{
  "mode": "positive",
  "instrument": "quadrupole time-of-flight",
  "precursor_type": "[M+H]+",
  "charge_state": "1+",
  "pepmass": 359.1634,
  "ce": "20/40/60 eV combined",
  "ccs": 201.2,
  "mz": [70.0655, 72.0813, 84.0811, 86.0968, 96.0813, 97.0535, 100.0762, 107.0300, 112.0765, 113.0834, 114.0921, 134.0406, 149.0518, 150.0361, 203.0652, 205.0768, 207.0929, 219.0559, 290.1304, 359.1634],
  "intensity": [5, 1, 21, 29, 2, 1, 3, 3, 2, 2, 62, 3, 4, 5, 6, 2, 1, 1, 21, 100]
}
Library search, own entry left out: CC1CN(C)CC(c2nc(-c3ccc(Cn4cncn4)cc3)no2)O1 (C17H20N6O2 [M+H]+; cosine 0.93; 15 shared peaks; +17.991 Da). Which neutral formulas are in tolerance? C17H19FN6O2 (+2.2 ppm), C13H25ClF2N4O3 (-6.1 ppm), C12H22N8O3S (+7.2 ppm), C19H28ClFOS (+7.8 ppm); 74 CHNOPSFCl formulas within 10 ppm. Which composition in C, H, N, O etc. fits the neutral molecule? C17H19FN6O2. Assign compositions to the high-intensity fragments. 290.1304 C15H17FN3O2+, 149.0518 C8H6FN2+, 114.0921 C6H12NO+, 107.0300 C7H4F+, 100.0762 C5H10NO+, 86.0968 C5H12N+, 84.0811 C5H10N+, 70.0655 C4H8N+. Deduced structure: CC1CN(C)CC(c2nc(-c3ccc(Cn4cncn4)c(F)c3)no2)O1.
